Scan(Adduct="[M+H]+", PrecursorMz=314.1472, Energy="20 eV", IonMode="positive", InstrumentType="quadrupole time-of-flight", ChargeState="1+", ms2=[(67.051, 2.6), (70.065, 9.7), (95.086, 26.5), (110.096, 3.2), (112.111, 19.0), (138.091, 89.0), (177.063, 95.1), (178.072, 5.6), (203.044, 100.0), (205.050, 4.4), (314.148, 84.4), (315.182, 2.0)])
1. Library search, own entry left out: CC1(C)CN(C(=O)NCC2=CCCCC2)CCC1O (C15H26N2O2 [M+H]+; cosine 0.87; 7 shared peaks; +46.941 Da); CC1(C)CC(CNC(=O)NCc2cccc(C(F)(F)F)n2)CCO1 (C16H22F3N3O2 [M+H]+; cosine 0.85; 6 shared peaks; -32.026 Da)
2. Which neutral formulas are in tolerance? C15H18F3N3O (-0.9 ppm), C13H23F3NO2P (-6.2 ppm), C14H26Cl2FNO (+7.6 ppm), C12H22ClF2N3O2 (+9.8 ppm); 34 CHNOPSFCl formulas within 10 ppm
3. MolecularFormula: C15H18F3N3O
4. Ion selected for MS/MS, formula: C15H19F3N3O+
5. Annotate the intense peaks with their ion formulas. 203.044 C8H6F3N2O+, 177.063 C7H8F3N2+, 138.091 C8H12NO+
6. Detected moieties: urea, pyridine, trifluoromethyl
7. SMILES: O=C(NCc1cccc(C(F)(F)F)n1)NCC1CC1C1CC1
